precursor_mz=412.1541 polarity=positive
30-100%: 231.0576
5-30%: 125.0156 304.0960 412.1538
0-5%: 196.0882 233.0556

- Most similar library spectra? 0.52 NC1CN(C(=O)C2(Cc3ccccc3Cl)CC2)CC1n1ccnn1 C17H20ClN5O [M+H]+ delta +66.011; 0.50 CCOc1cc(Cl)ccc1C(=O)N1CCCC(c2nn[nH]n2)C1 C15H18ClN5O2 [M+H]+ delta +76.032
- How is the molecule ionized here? [M+H]+
- Exact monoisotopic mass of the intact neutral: 411.1462
- Formula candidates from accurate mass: C10H27ClFN7O5S (+0.3 ppm), C14H28ClF2NO8 (-0.8 ppm), C21H22ClN5O2 (+1.5 ppm), C12H26N7O5PS (+3.5 ppm), C20H26ClNO6 (+4.8 ppm); 145 CHNOPSFCl formulas within 10 ppm
- Which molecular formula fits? C21H22ClN5O2
- Determine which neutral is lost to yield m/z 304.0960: C7H8O
- Peaks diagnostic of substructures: 125.0156 = chlorobenzyl
- Tentative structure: COc1ccccc1C(NC(=O)N1CCn2nc(C)nc2C1)c1ccccc1Cl
- Instrument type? Bruker timsTOF Pro 2
- Energy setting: 20 eV
- CCS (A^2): 199.3
